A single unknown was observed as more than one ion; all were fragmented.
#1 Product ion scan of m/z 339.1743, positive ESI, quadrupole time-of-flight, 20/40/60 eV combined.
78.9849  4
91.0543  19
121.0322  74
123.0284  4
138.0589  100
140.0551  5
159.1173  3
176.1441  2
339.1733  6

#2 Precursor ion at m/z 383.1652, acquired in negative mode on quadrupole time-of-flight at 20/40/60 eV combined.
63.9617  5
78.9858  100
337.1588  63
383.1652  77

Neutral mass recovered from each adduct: 338.1670 from 339.1743 as [M+H]+, 338.1670 from 383.1652 as [M+HCOO]-.
- Assigned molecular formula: C17H26N2O3S
- Major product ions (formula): from the [M+H]+ precursor, 138.0589 C4H12NO2S+; 121.0322 C4H9O2S+; 91.0543 C7H7+; 78.9849 CH3O2S+
- Structure, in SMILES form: CS(=O)(=O)CCCNC(=O)NC1CCCC1Cc1ccccc1
